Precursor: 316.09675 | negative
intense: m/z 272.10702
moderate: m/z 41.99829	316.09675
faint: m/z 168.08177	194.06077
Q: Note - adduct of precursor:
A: [M-H]-
Q: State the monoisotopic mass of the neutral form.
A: 317.1052
Q: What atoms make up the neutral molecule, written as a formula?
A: C20H15NO3
Q: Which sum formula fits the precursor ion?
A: C20H14NO3-
Q: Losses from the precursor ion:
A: CO2 (carbon dioxide) to 272.10702
Q: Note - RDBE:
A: 14
Q: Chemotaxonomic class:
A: Anilides
Q: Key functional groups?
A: carboxylic acid, amide, benzene ring
Q: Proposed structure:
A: O=C(O)c1ccccc1C(=O)Nc1ccc(-c2ccccc2)cc1
Q: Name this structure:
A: Kartogenin
Q: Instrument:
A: Orbitrap ID-X, MSn scans merged into one pseudo-MS2
Q: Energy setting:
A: merged NCE 15/20/40/60
